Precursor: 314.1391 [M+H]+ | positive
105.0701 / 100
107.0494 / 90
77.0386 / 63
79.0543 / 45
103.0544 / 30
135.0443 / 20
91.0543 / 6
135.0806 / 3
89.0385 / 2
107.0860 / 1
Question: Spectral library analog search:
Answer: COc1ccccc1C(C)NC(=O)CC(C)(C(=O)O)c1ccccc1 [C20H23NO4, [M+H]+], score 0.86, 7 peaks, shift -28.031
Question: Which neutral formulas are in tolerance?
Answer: C18H19NO4 (+1.3 ppm), C11H16F5N5 (-2.4 ppm), C8H18ClF2N9 (-7.5 ppm), C16H18F3NO2 (+9.1 ppm); 37 CHNOPSFCl formulas within 10 ppm
Question: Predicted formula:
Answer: C18H19NO4
Question: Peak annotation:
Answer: 107.0494 C7H7O+, 105.0701 C8H9+, 77.0386 C6H5+
Question: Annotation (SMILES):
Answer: Cc1ccc(OC)c(CC(=O)NCc2ccc(C(=O)O)cc2)c1
Question: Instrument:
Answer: Bruker timsTOF Pro 2
Question: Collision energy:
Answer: 60 eV
Question: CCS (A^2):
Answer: 180.1
